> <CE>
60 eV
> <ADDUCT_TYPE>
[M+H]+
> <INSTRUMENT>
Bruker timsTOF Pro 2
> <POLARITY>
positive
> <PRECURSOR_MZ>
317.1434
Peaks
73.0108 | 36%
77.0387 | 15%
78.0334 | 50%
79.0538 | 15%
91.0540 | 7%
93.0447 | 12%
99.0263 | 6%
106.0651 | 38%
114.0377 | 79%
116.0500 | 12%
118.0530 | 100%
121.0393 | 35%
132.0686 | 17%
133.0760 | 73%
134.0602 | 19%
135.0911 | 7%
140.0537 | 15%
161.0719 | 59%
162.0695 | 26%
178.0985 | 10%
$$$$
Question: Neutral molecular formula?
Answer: C16H20N4OS
Question: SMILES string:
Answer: Cc1nc(C)c(C(C)NC(=O)c2ccc(NC3CC3)nc2)s1
